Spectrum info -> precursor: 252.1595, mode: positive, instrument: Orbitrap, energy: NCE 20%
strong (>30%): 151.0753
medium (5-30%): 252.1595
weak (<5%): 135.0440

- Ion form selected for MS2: [M+H]+
- Formula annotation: C14H21NO3
- SMILES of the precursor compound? Cc1oc(C(C)C)cc1C(=O)NCC1CCCO1
